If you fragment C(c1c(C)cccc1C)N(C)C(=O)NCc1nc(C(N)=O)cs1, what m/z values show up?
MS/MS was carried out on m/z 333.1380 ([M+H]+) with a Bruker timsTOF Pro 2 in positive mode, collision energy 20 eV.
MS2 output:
276.1175 8
198.0655 3
198.0580 8
170.0399 5
137.0842 19
119.0857 100
CCS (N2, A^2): 185.4
